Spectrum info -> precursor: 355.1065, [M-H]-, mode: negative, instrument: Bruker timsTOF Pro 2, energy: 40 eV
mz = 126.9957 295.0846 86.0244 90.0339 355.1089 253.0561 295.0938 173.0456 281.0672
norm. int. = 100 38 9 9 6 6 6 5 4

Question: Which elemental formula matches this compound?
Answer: C16H21ClN2O5
Question: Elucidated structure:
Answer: COc1cccc(Cl)c1C(=O)N1CCOC(CN(C)CC(=O)O)C1
